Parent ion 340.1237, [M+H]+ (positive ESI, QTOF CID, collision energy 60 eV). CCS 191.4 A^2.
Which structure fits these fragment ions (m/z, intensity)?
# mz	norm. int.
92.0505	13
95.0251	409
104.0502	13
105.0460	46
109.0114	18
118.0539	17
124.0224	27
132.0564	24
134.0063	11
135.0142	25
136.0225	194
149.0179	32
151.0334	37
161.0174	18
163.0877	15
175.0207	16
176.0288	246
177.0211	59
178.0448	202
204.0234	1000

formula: C17H17N5OS
smiles: C1CCCC1n1ccc(C(=O)Nc2nc(-c3cccnc3)cs2)n1
